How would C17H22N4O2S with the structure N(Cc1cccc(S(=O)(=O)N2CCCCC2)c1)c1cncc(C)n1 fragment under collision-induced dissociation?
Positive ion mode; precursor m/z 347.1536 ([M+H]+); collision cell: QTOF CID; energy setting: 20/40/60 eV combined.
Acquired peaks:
# M/Z	relative abundance
84.0812	0.18
91.0546	0.42
155.0165	0.06
156.0689	0.07
157.0761	0.09
190.1229	0.07
238.0900	0.25
347.1551	1.00
